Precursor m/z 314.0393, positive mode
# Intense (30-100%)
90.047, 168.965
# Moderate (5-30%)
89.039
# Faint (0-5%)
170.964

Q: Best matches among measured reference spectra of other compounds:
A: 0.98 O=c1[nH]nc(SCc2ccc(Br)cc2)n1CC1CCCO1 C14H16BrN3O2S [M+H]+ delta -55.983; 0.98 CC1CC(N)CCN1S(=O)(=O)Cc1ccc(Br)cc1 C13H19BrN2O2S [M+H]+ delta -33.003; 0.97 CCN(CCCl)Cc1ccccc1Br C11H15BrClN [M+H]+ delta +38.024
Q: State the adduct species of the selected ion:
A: [M+H]+
Q: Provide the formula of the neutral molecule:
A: C13H16BrNO3
Q: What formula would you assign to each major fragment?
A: 168.965 C7H6Br+, 90.047 C7H6+, 89.039 C7H5+
Q: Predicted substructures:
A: ester; amide; methoxy; benzene ring; aryl bromide
Q: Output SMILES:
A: COC(=O)CCN(Cc1cccc(Br)c1)C(C)=O
Q: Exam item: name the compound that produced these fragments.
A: methyl 3-{N-[(3-bromophenyl)methyl]acetamido}propanoate
Q: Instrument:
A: Bruker timsTOF Pro 2
Q: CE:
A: 60 eV
Q: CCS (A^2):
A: 159.8
